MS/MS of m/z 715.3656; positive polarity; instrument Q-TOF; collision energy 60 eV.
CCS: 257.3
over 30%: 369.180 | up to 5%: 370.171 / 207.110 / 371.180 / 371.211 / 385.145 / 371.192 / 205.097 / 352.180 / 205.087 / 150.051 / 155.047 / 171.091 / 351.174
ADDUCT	[2M+Na]+
FORMULA	C19H26N2O4
FRAGMENTS	369.180 C19H26N2NaO4+
SMILES	C1NC(=O)C2(CCN(C(=O)COc3cc(C)cc(C)c3)CC2)CC1O
